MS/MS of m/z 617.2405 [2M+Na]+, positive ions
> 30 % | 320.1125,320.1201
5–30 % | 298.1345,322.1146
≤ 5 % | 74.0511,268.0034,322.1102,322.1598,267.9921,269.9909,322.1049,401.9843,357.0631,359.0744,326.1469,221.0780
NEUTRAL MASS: 297.1259
FORMULA: C12H19N5O2S
GROUPS: amide; urea; piperidine
SMILES: CC(C)NC(=O)N1CCC(C(=O)Nc2nncs2)CC1
INSTRUMENT: Bruker timsTOF Pro 2
COLLISION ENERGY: stepped 20/40/60 eV
CCS: 231.3
